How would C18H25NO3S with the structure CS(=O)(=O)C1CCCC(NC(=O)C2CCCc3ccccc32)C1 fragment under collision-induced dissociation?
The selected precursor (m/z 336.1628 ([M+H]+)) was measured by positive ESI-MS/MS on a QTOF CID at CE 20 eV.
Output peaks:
336.164 <1.00> 178.090 <0.51> 131.086 <0.48> 151.076 <0.21> 256.170 <0.18> 180.087 <0.03> 176.108 <0.03>
Collision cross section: 176.2
